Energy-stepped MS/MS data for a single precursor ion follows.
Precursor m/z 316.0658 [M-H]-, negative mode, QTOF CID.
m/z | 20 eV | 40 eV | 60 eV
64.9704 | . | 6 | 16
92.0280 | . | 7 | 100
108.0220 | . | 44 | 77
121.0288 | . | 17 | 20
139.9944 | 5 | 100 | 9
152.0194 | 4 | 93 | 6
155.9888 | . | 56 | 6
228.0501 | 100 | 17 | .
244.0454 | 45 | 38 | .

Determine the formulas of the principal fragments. 244.0454 C10H11FNO3S-, 228.0501 C10H11FNO2S-, 155.9888 C6H4O3S-, 152.0194 C4H7FNO2S-, 121.0288 C7H5O2-, 108.0220 C6H4O2-, 64.9704 HO2S-
Which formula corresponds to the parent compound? C13H16FNO5S
Q: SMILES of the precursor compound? CCOc1ccc(S(=O)(=O)N2CCC(F)C2)cc1C(=O)O
